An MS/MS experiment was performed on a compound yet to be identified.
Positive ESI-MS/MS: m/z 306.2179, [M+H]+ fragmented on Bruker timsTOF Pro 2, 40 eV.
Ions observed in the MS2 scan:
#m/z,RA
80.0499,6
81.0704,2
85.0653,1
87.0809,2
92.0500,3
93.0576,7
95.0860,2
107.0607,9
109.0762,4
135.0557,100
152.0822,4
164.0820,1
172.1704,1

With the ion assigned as [M+H]+, the free molecule has mass 306.2179 - 1.0073 = 305.2106.
Got 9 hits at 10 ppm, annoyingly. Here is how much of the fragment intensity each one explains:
C17H27N3O2 +1.0 ppm, 100%
C15H32NO3P -4.4 ppm, 88%
C13H23N9 +9.8 ppm, 100%
Coverage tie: C17H27N3O2 and C13H23N9. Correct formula C17H27N3O2, mass error +1.0 ppm, RDBE 6.
With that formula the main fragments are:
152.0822 C7H10N3O+, loss of C10H18O
135.0557 C7H7N2O+, loss of C10H21NO
109.0762 C6H9N2+, loss of C11H19NO2
107.0607 C6H7N2+, loss of C11H21NO2
93.0576 C6H7N+, loss of C11H21N2O2
92.0500 C6H6N+, loss of C11H22N2O2
80.0499 C5H6N+, loss of C12H22N2O2
Note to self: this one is CC(C)(C)C1OCCCC1CNC(=O)NCc1ccncc1, C17H27N3O2.
